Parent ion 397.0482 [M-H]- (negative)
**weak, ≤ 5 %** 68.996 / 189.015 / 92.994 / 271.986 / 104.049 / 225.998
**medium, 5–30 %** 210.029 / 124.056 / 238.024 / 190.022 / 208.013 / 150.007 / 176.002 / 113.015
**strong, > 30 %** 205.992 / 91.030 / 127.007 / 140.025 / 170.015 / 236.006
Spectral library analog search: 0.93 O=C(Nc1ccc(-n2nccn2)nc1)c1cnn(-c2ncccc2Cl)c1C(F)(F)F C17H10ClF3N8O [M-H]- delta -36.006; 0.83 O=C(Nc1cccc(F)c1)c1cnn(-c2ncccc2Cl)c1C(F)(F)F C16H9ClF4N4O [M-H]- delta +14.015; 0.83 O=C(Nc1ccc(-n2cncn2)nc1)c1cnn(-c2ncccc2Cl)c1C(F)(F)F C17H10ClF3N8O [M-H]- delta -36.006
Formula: C17H11ClF4N4O
Precursor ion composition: C17H10ClF4N4O-
Substructures: amide, benzene ring, pyridine, pyrazole, trifluoromethyl, aryl fluoride, aryl chloride
Top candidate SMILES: c1cnc(-n2ncc(C(=O)Nc3cc(C)cc(F)c3)c2C(F)(F)F)c(Cl)c1
Instrument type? Bruker timsTOF Pro 2
CE: 60 eV
CCS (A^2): 188.5
